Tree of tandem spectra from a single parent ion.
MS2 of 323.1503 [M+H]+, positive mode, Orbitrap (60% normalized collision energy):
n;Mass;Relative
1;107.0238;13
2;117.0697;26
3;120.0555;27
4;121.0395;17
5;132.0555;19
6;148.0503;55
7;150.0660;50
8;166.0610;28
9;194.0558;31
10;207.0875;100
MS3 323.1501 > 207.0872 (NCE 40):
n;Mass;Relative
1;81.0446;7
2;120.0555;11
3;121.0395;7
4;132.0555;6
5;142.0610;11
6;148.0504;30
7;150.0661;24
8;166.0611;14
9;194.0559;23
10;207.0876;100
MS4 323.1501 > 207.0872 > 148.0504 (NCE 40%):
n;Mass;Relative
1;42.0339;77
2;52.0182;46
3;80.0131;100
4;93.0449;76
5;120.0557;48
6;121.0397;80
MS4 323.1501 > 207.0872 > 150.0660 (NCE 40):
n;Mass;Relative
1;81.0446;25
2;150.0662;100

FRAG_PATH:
C18H19N4O2+ -(C9H8)-> C9H11N4O2+ -(C2H5NO)-> C7H6N3O+
C18H19N4O2+ -(C9H8)-> C9H11N4O2+ -(C2H3NO)-> C7H8N3O+
FORMULA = C18H18N4O2
SMILES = c12ccccc1CC(N(C)C(=O)c1cc(=O)[nH]c3ncn(C)c13)C2
